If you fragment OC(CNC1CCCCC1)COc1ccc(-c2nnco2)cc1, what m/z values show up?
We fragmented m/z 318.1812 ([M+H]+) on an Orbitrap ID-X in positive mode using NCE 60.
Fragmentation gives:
mass/charge,rel_int,Annotation
55.0539,100,C4H7+
56.0492,35,C3H6N+
74.0596,17,C3H8NO+
83.0851,21,C6H11+
113.0393,4,
120.0440,6,
121.0279,50,
145.0392,6,C8H5N2O+
147.0435,23,C9H7O2+
147.0554,7,C8H7N2O+
159.0435,25,C10H7O2+
163.0497,92,C8H7N2O2+
175.0499,7,C9H7N2O2+
189.0653,20,C10H9N2O2+
